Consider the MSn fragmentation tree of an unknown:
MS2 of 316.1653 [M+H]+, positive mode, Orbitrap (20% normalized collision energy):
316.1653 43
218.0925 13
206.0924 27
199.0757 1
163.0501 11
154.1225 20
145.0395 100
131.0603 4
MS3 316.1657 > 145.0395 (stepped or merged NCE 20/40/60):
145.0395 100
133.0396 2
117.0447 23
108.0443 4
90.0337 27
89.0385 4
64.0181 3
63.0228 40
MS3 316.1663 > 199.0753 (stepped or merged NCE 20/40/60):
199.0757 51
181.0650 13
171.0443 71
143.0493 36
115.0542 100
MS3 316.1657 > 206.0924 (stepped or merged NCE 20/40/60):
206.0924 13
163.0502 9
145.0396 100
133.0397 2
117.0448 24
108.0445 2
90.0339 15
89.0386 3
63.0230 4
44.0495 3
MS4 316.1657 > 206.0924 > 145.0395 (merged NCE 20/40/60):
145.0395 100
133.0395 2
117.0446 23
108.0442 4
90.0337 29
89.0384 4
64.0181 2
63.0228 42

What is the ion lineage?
C17H22N3O3+ -(C9H17NO2)-> C8H5N2O+
C17H22N3O3+ -(C7H10O)-> C10H12N3O2+ -(C2H7NO)-> C8H5N2O+
Proposed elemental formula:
C17H21N3O3
Assigned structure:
O=C(c1ccc2cccnn12)N1CCOC2(CCOCC2)CC1
